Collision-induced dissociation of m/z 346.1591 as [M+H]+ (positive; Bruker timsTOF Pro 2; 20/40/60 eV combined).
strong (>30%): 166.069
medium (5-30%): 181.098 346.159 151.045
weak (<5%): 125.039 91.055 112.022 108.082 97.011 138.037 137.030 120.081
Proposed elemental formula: C18H23N3O2S
Proposed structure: c1cnc(C(=O)N(CC)Cc2nc3c(s2)CC(C)CC3)cc1OC
